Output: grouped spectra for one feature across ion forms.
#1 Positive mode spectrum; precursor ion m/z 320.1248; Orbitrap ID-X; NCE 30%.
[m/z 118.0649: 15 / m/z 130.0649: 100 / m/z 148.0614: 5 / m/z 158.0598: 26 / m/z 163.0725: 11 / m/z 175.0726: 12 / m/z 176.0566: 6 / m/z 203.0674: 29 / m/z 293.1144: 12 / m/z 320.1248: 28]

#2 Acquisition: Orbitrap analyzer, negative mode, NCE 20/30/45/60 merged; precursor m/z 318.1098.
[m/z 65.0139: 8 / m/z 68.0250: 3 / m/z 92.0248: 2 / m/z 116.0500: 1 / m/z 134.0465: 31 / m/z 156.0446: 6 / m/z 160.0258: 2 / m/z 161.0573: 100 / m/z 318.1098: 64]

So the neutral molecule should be 319.1175 from 320.1248 as [M+H]+; 319.1171 from 318.1098 as [M-H]-.
Q: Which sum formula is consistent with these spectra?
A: C16H13N7O
Q: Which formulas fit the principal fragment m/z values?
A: from the [M-H]- precursor, 161.0573 C6H5N6-; 156.0446 C10H6NO-
Q: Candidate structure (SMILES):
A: O=C(Cn1ccc2ccccc21)Nc1cc(-n2cncn2)ncn1
